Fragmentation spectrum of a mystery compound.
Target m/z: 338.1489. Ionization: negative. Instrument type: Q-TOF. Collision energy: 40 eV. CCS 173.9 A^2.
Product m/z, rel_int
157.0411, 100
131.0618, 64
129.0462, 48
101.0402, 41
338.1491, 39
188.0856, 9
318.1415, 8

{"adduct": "[M-H]-", "formula": "C17H20F3N3O", "smiles": "FC(F)(F)C1CCC(N(C)C(=O)Cc2n[nH]c3ccccc23)CC1"}
